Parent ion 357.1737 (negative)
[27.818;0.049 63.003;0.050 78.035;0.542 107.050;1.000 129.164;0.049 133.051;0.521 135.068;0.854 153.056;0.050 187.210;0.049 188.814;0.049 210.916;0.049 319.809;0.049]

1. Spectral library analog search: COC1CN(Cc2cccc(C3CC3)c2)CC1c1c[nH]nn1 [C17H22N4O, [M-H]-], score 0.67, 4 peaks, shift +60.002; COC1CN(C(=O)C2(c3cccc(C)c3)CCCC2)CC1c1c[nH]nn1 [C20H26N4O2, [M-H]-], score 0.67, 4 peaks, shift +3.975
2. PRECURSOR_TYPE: [M-H]-
3. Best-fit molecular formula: C19H23FN4O2
4. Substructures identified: amide, methoxy, benzene ring, pyrrolidine, aryl fluoride
5. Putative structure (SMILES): COC1CN(C(=O)C2(c3cccc(F)c3)CCCC2)CC1c1c[nH]nn1
6. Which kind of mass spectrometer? Bruker timsTOF Pro 2
7. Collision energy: 60 eV
8. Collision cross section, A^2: 194.2
